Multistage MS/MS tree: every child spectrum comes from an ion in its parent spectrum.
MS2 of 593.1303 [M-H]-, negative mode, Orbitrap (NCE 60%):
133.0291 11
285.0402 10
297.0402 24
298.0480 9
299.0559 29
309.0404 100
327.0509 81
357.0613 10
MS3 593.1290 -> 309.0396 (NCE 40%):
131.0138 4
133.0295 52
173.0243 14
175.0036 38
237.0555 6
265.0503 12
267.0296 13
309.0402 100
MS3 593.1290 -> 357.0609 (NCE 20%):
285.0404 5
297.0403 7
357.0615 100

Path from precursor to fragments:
C30H25O13- -(C13H16O7)-> C17H9O6-
C30H25O13- -(C12H12O5)-> C18H13O8-
{"formula": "C30H26O13", "np_class": "Shikimates and Phenylpropanoids > Flavonoids", "smiles": "O=C(C=Cc1ccc(O)cc1)OC1C(c2c(O)cc(O)c3c(=O)cc(-c4ccc(O)c(O)c4)oc23)OC(CO)C(O)C1O", "name": "Orientin-2''-O-p-trans-coumarate"}
